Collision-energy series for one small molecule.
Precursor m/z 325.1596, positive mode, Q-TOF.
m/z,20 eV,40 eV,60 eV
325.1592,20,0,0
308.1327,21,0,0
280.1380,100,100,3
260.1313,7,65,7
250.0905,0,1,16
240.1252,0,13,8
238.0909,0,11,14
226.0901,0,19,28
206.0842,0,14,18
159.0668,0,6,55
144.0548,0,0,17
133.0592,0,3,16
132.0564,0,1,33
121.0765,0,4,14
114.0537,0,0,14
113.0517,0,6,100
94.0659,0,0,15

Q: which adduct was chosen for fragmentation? [M+H]+. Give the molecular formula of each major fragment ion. 308.1327 C14H16F2N5O+; 280.1380 C13H16F2N5+; 250.0905 C11H10F2N5+; 238.0909 C10H10F2N5+; 226.0901 C9H10F2N5+; 159.0668 C8H7N4+; 144.0548 C8H6N3+. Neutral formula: C14H18F2N6O. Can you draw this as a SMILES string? Cc1cc(C(F)F)n(-c2cc(NC(C(N)=O)C(C)C)ncn2)n1.
